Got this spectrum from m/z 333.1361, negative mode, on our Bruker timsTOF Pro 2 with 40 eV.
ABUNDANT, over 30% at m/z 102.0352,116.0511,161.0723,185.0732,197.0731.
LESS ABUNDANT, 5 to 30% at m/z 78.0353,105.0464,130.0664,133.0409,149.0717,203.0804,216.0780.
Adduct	[M-H]-
Formula	C19H18N4O2
Smiles	N#Cc1cccc(CN2C(=O)CCC2C(=O)NCc2ccncc2)c1
Name	1-[(3-cyanophenyl)methyl]-5-oxo-N-[(pyridin-4-yl)methyl]pyrrolidine-2-carboxamide
